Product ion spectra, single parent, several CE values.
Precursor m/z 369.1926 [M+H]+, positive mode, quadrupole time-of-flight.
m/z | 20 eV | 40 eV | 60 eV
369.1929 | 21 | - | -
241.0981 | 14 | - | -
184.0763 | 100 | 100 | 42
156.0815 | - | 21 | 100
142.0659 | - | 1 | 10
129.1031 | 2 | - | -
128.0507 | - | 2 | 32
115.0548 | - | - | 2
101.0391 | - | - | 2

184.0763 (C12H10NO+) dominates at low energy and 156.0815 (C11H10N+) at high energy.
1. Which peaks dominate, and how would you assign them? 241.0981 C14H13N2O2+; 184.0763 C12H10NO+; 156.0815 C11H10N+; 128.0507 C9H6N+
2. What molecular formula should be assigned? C20H24N4O3
3. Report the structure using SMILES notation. CNC(=O)C1CCCN1C(=O)CNC(=O)CCc1ccc2ccccc2n1
4. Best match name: N-methyl-1-{2-[3-(quinolin-2-yl)propanamido]acetyl}pyrrolidine-2-carboxamide
